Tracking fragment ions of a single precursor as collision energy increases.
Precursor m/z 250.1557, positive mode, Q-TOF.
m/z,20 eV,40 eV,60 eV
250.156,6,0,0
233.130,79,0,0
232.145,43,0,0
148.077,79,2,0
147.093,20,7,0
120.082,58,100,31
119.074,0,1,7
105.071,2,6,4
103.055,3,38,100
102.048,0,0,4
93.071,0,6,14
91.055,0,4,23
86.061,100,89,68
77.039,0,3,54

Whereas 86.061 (C4H8NO+) is the most intense fragment under gentle conditions, 103.055 (C8H7+) prevails under harsh ones.
1. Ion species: [M+H]+
2. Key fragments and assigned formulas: 233.130 C13H17N2O2+; 232.145 C13H18N3O+; 148.077 C9H10NO+; 147.093 C9H11N2+; 120.082 C8H10N+; 103.055 C8H7+; 93.071 C7H9+; 91.055 C7H7+
3. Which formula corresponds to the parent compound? C13H19N3O2
4. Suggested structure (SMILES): NC(CNC(=O)C1COCCN1)c1ccccc1
